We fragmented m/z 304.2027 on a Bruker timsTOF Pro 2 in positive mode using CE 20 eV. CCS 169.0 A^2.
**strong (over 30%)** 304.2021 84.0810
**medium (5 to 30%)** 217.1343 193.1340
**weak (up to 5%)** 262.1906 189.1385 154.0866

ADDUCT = [M+H]+
FORMULA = C17H25N3O2
NAME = (2S)-N-{3-[(N-ethylacetamido)methyl]phenyl}piperidine-2-carboxamide
SMILES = CCN(Cc1cccc(NC(=O)C2CCCCN2)c1)C(C)=O
